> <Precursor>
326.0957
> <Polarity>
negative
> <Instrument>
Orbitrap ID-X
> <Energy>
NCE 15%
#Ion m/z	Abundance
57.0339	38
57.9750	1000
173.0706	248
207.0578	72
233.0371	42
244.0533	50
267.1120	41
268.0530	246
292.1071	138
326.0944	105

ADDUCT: [M-H]-
FORMULA: C17H17N3O2S
SMILES: CC1=C(C(=O)Nc2ccccc2)C(c2ccc(C)o2)NC(=S)N1
